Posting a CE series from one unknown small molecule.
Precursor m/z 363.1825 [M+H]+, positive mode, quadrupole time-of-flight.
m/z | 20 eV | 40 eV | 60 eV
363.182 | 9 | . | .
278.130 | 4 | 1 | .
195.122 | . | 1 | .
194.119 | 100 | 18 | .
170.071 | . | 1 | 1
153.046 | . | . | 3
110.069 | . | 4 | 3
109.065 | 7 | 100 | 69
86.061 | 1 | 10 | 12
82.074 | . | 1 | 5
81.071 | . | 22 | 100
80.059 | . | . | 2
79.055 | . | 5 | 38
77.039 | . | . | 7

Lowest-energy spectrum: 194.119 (C11H16NO2+) on top. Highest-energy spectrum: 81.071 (C6H9+) on top.
Assign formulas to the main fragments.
194.119 C11H16NO2+, 109.065 C7H9O+, 86.061 C4H8NO+, 81.071 C6H9+, 79.055 C6H7+
Empirical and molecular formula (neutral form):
C21H22N4O2
SMILES:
N#Cc1cc(NC(=O)C2CCCCC2N2CCCC2=O)nc2ccccc12
